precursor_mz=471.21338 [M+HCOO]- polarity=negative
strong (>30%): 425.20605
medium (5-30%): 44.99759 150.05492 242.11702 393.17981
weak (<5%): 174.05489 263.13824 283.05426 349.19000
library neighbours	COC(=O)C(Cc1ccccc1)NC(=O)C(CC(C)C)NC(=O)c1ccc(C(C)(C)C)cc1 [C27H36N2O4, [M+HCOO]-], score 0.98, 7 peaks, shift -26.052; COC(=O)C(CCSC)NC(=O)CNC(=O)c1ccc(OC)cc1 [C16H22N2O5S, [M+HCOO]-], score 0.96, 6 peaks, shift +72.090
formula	C24H30N2O5
precursor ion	C25H31N2O7-
rdbe	11
smiles	COC(=O)C(Cc1ccccc1)NC(=O)C(CC(C)C)NC(=O)c1ccc(OC)cc1
instrument	Orbitrap ID-X
collision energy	NCE 15
